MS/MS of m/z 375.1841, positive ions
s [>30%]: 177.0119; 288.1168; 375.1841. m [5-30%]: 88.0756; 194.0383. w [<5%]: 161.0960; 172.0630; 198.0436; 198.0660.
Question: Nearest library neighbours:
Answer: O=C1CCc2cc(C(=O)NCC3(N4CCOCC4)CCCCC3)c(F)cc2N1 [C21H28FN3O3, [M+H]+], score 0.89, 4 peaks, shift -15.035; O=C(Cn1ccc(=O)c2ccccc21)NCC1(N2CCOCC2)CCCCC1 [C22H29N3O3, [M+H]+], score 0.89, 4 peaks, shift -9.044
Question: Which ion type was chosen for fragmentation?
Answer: [M+H]+
Question: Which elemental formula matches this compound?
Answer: C19H26N4O2S
Question: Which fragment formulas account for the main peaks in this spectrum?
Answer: 288.1168 C15H18N3OS+, 194.0383 C8H8N3OS+, 177.0119 C8H5N2OS+, 88.0756 C4H10NO+
Question: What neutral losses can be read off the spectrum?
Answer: C4H9NO (morpholine) to 288.1168
Question: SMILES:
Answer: CC(NC(=O)c1ccc(-c2ccn[nH]2)s1)C1(N2CCOCC2)CCCC1
Question: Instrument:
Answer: Orbitrap ID-X
Question: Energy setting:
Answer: NCE 20
